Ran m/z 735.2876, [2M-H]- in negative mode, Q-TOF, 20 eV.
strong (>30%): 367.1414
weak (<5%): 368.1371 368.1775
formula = C19H20N4O4
